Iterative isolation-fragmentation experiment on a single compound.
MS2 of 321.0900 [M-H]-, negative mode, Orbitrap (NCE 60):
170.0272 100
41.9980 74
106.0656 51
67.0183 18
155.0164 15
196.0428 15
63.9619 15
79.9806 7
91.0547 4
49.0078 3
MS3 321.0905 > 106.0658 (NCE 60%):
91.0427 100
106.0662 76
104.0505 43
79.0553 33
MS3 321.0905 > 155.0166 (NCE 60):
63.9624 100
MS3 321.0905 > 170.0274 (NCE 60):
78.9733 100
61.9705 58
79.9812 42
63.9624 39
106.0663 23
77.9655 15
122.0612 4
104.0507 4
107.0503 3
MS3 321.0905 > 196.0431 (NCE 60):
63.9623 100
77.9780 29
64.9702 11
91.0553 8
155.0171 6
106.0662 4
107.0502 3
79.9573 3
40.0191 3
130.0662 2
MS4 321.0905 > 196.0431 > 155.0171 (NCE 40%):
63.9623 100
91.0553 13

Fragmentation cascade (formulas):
C15H17N2O4S- -(C8H9NO4S)-> C7H8N-
C15H17N2O4S- -(C8H10N2O2)-> C7H7O2S-
C15H17N2O4S- -(C8H9NO2)-> C7H8NO2S-
C15H17N2O4S- -(C6H7NO2)-> C9H10NO2S- -(C2H3N)-> C7H7O2S-
Formula: C15H18N2O4S
Smiles: Cc1ccc(S(=O)(=O)NCCCNC(=O)c2ccco2)cc1
